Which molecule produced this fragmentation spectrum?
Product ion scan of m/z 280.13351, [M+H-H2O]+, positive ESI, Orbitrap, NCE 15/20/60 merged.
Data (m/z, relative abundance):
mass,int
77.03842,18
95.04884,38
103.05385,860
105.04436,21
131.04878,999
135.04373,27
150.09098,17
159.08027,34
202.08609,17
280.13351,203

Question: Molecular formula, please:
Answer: C18H19NO3
Question: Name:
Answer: (-)-aegeline
Question: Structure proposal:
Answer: COc1ccc(C(O)CNC(=O)C=Cc2ccccc2)cc1
Question: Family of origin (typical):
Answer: Rutaceae
